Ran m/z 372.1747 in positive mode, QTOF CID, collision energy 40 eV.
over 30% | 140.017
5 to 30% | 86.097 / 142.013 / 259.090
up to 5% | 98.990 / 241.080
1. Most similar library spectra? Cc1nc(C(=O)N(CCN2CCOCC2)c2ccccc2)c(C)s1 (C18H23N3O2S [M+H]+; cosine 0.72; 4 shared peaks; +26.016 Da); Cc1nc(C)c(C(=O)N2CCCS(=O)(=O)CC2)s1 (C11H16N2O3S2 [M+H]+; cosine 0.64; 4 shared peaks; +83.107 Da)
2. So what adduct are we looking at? [M+H]+
3. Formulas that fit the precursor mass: C20H25N3O2S (+1.8 ppm), C19H30ClNO2S (-3.1 ppm), C18H24F3N3S (+8.4 ppm); 71 CHNOPSFCl formulas within 10 ppm
4. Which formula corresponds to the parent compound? C20H25N3O2S
5. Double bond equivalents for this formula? 10
6. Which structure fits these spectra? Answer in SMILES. Cc1nc(C(=O)NC(Cc2ccccc2)C(=O)N2CCCCC2)c(C)s1
